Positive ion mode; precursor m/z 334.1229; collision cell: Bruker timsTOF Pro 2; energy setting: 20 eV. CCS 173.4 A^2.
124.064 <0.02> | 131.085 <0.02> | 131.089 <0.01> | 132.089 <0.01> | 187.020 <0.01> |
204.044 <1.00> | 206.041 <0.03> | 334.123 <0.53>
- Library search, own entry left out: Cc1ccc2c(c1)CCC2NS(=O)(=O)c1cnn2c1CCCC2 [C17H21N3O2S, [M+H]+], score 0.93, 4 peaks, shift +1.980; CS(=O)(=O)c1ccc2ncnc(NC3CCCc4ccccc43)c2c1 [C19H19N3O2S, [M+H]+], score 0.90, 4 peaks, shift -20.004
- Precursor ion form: [M+H]+
- Which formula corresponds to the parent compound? C16H19N3O3S
- Any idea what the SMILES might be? O=S(=O)(NC1CCCc2ccccc21)c1cnn2c1OCCC2
